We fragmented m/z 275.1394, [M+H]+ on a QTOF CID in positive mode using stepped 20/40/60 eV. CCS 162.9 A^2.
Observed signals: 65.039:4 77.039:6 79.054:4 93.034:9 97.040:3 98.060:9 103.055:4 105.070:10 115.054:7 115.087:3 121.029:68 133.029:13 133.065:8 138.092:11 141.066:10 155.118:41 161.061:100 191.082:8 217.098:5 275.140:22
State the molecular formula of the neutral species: C15H18N2O3
Top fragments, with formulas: 161.061 C10H9O2+, 141.066 C6H9N2O2+, 138.092 C8H12NO+, 133.029 C8H5O2+, 121.029 C7H5O2+, 105.070 C8H9+, 98.060 C5H8NO+, 93.034 C6H5O+
What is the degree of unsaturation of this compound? 8
Structure, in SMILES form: C=CCOc1ccccc1C(=O)NCC1CCC(=O)N1
